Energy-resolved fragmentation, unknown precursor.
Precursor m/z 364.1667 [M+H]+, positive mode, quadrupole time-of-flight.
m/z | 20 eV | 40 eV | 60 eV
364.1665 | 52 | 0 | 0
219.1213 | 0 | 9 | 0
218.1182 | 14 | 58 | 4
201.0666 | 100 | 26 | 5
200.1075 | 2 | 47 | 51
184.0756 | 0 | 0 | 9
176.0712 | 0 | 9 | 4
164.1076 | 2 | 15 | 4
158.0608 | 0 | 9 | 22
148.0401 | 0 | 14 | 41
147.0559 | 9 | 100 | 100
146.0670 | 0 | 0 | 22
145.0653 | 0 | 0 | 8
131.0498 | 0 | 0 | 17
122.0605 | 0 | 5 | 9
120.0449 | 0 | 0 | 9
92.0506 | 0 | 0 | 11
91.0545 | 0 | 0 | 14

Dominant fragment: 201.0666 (C11H9N2O2+) at low energy, 147.0559 (C8H7N2O+) at high energy.
What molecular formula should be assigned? C21H21N3O3. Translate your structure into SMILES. CC1(C)Cc2cccc(NC(=O)CCn3cnc4ccccc4c3=O)c2O1. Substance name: N-(2,2-dimethyl-2,3-dihydro-1-benzofuran-7-yl)-3-(4-oxo-3,4-dihydroquinazolin-3-yl)propanamide.
